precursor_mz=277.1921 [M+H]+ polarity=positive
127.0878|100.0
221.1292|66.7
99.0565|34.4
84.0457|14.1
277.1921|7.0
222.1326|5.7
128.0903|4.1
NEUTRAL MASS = 276.1838
FORMULA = C16H24N2O2
FRAGMENTS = 221.1292 C12H17N2O2+, 127.0878 C6H11N2O+, 99.0565 C4H7N2O+, 84.0457 C4H6NO+
NEUTRAL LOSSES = C4H8 (butene) to 221.1292
SMILES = CC(C)(C)c1ccccc1OCCNC(=O)N1CCC1
INSTRUMENT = Bruker timsTOF Pro 2
COLLISION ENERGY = stepped 20/40/60 eV
CCS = 170.5
